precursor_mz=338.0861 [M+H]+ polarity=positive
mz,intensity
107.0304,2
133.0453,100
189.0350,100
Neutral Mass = 337.0784
Candidate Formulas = C16H16FNO4S (+1.2 ppm), C16H14ClF2N3O (-1.6 ppm), C8H21ClN3O7P (-5.2 ppm); 82 CHNOPSFCl formulas within 10 ppm
Formula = C16H16FNO4S
Smiles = CC1CN(C(=O)c2ccc(-c3ccccc3F)o2)CCS1(=O)=O
Instrument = Bruker timsTOF Pro 2
Collision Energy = 40 eV
Ccs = 177.1
